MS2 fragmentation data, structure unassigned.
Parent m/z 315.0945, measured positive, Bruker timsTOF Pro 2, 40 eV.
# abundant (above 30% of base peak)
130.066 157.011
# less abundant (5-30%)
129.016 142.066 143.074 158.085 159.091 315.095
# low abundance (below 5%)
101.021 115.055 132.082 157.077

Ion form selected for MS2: [M+H]+. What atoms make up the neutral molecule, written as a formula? C17H12F2N2O2. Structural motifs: amide, phenol, benzene ring, pyridine, aryl fluoride. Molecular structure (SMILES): c1(C(=O)NCc2ccnc3ccccc23)cc(F)c(O)c(F)c1.
